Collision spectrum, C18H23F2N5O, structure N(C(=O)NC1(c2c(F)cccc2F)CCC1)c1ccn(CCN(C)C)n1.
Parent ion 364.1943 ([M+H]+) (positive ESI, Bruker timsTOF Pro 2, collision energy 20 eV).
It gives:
over 30%:
198.1358 [C8H16N5O+] 364.1950 [C18H24F2N5O+]
5 to 30%:
72.0819 [C4H10N+] 167.0674 [C10H9F2+]
